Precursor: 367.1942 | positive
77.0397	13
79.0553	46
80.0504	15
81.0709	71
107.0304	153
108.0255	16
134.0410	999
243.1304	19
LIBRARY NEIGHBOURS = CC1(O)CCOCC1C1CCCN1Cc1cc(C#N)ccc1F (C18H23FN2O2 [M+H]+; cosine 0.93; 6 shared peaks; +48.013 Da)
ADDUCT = [M+H]+
NEUTRAL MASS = 366.1856
FORMULA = C21H23FN4O
SMILES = N#Cc1ccc(F)c(CN2CC3CCCC3(c3nc(CC4CC4)no3)C2)c1
INSTRUMENT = Bruker timsTOF Pro 2
COLLISION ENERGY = 60 eV
CCS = 189.3
